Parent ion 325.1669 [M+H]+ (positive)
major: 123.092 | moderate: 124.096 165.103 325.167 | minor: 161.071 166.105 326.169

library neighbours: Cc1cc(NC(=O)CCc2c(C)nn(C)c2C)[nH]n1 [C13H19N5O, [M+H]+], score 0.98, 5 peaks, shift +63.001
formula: C18H20N4O2
smiles: Cc1n[nH]c(C)c1C(C)Cc1nc(-c2ccc3c(c2)CCO3)no1
instrument: Bruker timsTOF Pro 2
collision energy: 20 eV
ccs: 184.0
